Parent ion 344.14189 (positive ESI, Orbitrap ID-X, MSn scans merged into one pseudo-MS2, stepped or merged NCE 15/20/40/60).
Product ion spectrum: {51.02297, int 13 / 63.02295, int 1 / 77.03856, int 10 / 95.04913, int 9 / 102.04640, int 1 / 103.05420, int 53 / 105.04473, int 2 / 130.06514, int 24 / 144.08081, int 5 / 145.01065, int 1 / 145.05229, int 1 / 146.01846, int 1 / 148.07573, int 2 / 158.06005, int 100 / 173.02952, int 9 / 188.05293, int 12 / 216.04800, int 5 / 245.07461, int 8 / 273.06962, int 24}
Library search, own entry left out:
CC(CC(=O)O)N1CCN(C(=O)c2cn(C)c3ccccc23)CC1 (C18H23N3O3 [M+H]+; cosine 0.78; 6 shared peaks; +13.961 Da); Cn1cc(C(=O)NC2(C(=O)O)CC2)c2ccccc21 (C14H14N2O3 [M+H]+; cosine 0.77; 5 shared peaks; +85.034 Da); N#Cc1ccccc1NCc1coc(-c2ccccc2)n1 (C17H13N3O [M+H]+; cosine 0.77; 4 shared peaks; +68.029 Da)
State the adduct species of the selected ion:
[M+H]+
Formulas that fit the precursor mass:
C15H19F2N3O4 (+0.7 ppm), C18H21N3O2S (-2.4 ppm), C10H19F6N3O3 (+4.5 ppm); 31 CHNOPSFCl formulas within 5 ppm
Composition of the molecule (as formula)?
C18H21N3O2S
Report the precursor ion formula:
C18H22N3O2S+
Fragment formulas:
273.06962 C14H13N2O2S+; 158.06005 C10H8NO+; 130.06514 C9H8N+
SMILES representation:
Cc1cccc2cc(C(=O)N3CSCC3C(=O)NCC3CC3)[nH]c12
